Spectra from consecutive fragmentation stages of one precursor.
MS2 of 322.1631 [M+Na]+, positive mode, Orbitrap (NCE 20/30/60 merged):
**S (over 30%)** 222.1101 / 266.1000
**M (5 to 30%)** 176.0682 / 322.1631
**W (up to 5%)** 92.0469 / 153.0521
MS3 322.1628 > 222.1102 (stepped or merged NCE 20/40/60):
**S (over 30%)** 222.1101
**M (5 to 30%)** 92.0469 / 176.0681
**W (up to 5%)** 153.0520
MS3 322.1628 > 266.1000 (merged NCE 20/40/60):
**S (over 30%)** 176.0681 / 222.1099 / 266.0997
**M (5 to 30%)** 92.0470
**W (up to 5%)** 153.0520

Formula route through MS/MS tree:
C15H25NNaO5+ -(C5H8O2)-> C10H17NNaO3+
C15H25NNaO5+ -(C4H8)-> C11H17NNaO5+
Neutral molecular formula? C15H25NO5. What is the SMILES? CCOC(=O)C(C)C(=O)C1CCCN1C(=O)OC(C)(C)C.
